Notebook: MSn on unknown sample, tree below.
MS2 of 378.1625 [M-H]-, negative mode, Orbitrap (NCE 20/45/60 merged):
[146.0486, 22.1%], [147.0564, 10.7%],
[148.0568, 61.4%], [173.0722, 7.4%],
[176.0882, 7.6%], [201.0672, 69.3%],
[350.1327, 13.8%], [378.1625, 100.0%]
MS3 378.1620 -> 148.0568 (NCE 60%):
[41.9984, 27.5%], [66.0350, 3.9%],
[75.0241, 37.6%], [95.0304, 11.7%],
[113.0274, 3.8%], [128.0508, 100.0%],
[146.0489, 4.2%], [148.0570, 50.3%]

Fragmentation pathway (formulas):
C22H21FN3O2- -(C13H14N2O2)-> C9H7FN-
Formula	C22H22FN3O2
Smiles	O=C(CCCc1ccc2[nH]c(=O)[nH]c2c1)N1CC2(CCC2)c2c(F)cccc21
